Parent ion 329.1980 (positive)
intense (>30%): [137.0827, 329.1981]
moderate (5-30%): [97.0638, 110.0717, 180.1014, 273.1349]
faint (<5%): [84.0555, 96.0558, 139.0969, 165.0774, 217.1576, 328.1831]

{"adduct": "[M+H]+", "formula": "C18H24N4O2", "fragments": "273.1349 C14H17N4O2+, 139.0969 C6H11N4+, 137.0827 C6H9N4+, 110.0717 C5H8N3+, 96.0558 C4H6N3+", "groups": "amide; benzene ring", "smiles": "n12c(C)nnc1CN(C(=O)COc1ccccc1C(C)(C)C)CC2", "instrument": "Bruker timsTOF Pro 2", "collision_energy": "20/40/60 eV combined", "ccs": "176.2"}
